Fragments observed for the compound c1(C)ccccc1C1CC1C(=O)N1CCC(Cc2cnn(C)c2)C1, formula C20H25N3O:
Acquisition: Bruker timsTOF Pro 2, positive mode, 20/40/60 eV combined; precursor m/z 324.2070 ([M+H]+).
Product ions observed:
# up to 5%
137.1081 [C8H13N2+] 232.1443 [C13H18N3O+]
# 5 to 30%
91.0549 [C7H7+] 105.0707 [C8H9+] 115.0551 [C9H7+] 116.0626 [C9H8+] 129.0707 [C10H9+] 149.1079 [C9H13N2+] 192.1136 [C10H14N3O+]
# over 30%
95.0610 [C5H7N2+] 131.0863 [C10H11+] 141.0707 [C11H9+] 144.0578 [C8H6N3+] 159.0813 [C11H11O+] 166.1347 [C9H16N3+] 324.2075 [C20H26N3O+]
CCS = 178.1
